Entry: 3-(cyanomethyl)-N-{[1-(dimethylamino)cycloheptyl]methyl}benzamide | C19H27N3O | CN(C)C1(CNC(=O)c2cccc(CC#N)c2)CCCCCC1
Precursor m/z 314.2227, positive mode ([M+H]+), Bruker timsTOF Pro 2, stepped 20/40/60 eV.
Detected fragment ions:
67.0544 14 C5H7+
89.0386 13 C7H5+
109.1015 24 C8H13+
116.0499 49 C8H6N+
144.0451 100 C9H6NO+
161.0714 22 C9H9N2O+
173.0718 9 C10H9N2O+
269.1655 98 C17H21N2O+
314.2230 30 C19H28N3O+
Collision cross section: 183.2
